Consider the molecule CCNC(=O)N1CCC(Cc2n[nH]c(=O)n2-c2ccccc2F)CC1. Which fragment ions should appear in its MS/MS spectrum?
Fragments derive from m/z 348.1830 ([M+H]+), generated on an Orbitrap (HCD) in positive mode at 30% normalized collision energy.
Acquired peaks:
- s [>30%]: 260.1191 303.1252
- m [5-30%]: 277.1459
- w [<5%]: 192.0569 261.1147 274.0987 286.0988
